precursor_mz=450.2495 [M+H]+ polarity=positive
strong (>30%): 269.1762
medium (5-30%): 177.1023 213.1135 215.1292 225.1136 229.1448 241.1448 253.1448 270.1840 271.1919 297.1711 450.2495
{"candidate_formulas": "C25H31N5O3 (-1.0 ppm), C20H31F4N5O2 (+1.9 ppm), C14H33F2N7O7 (+2.8 ppm); 48 CHNOPSFCl formulas within 5 ppm", "formula": "C25H31N5O3", "precursor_ion": "C25H32N5O3+", "fragments": "297.1711 C17H21N4O+, 271.1919 C16H23N4+, 269.1762 C16H21N4+, 241.1448 C14H17N4+, 229.1448 C13H17N4+, 215.1292 C12H15N4+, 213.1135 C12H13N4+, 177.1023 C10H13N2O+", "groups": "amide; methoxy; benzene ring; pyridine; piperidine", "smiles": "CCc1nc2cc(N3CCCC(C(=O)Nc4ccc(OC)cc4OC)C3)cnc2nc1CC", "name": "1-{2,3-DIETHYLPYRIDO[2,3-B]PYRAZIN-7-YL}-N-(2,4-DIMETHOXYPHENYL)PIPERIDINE-3-CARBOXAMIDE", "instrument": "Orbitrap ID-X, MSn scans merged into one pseudo-MS2", "collision_energy": "stepped or merged NCE 20/40/45/60"}
